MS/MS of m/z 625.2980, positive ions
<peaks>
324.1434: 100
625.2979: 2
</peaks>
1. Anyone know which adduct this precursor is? [2M+Na]+
2. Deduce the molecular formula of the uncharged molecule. C15H19N5O2
3. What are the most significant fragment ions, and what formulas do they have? 324.1434 C15H19N5NaO2+
4. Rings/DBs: 9
5. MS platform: Bruker timsTOF Pro 2
6. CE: 20 eV
7. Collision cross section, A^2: 241.6
